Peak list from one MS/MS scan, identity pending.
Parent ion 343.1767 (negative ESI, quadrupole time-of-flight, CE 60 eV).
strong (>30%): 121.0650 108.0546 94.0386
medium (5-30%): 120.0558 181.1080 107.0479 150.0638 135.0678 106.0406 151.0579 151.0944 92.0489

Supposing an [M-H]- ion, M works out to 343.1767 + 1.0073 = 344.1840 Da.
Taking C18H24N4O3 from the 46 candidates at 10 ppm (-2.5 ppm error, RDBE 9).
Fragment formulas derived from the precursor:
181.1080 C8H13N4O-, loss of C10H10O2
135.0678 C6H7N4-, loss of C12H16O3
121.0650 C8H9O-, loss of C10H14N4O2
120.0558 C6H6N3-, loss of C12H17NO3
108.0546 C5H6N3-, loss of C13H17NO3
106.0406 C5H4N3-, loss of C13H19NO3
92.0489 C6H6N-, loss of C12H17N3O3
These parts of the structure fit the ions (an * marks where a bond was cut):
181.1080 *N(C)CC1OCCC1c1ncn[nH]1
121.0650 *Oc1c(C)cccc1C
108.0546 *CCC(*)c1ncn[nH]1
106.0406 *CCC(*)c1ncn[nH]1
Which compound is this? 2-(2,6-dimethylphenoxy)-N-methyl-N-{[(2S,3S)-3-(1H-1,2,4-triazol-5-yl)oxolan-2-yl]methyl}acetamide, C18H24N4O3, SMILES Cc1cccc(C)c1OCC(=O)N(C)CC1OCCC1c1ncn[nH]1.
